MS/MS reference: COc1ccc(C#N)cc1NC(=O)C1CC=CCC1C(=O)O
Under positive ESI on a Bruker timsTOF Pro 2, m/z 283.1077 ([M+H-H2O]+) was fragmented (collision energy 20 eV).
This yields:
(283.1081 82) [C16H15N2O3+]  (255.1115 2) [C15H15N2O2+]  (175.0508 100) [C9H7N2O2+]  (149.0716 49) [C8H9N2O+]  (147.0558 15) [C8H7N2O+]  (107.0499 2) [C7H7O+]  (81.0703 41) [C6H9+]  (79.0543 19) [C6H7+]
Collision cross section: 168.5
